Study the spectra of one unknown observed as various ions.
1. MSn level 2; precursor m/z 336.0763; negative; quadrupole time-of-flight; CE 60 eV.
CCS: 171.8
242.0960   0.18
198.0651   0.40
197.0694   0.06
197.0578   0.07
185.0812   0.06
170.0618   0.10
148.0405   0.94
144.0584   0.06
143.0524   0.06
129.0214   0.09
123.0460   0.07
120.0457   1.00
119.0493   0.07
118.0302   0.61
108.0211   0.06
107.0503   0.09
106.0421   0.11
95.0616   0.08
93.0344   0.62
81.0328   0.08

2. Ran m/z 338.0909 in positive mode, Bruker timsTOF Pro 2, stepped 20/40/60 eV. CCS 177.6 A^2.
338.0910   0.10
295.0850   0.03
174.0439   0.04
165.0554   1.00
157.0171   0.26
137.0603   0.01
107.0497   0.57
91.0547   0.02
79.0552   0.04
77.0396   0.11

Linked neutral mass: 337.0836 from 336.0763 as [M-H]-, 337.0836 from 338.0909 as [M+H]+
formula: C15H16ClN3O4
fragments: from the [M+H]+ precursor, 165.0554 C9H9O3+; 157.0171 C6H6ClN2O+; 107.0497 C7H7O+; 79.0552 C6H7+; 77.0396 C6H5+
smiles: Cc1c(Cl)c(C(=O)NCc2cccc(OCC(=O)O)c2)nn1C
